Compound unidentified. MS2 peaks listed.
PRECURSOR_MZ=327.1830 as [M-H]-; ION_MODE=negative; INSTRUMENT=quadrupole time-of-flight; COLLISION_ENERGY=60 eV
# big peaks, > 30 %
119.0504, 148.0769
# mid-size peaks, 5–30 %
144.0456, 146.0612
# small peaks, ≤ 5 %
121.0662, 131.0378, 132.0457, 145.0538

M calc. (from [M-H]-): 327.1830 + 1.0073 = 328.1903 Da
Taking C18H24N4O2 from the 31 candidates at 10 ppm (+1.1 ppm error, RDBE 9).
Here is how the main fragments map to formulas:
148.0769 C9H10NO-, loss of C9H13N3O
146.0612 C9H8NO-, loss of C9H15N3O
144.0456 C9H6NO-, loss of C9H17N3O
132.0457 C8H6NO-, loss of C10H17N3O
119.0504 C8H7O-, loss of C10H16N4O
Thus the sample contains 7-hydroxy-N-[2-(1,3,5-trimethyl-1H-pyrazol-4-yl)ethyl]-1,2,3,4-tetrahydroisoquinoline-2-carboxamide (C18H24N4O2), drawn as Cc1nn(C)c(C)c1CCNC(=O)N1CCc2ccc(O)cc2C1.
A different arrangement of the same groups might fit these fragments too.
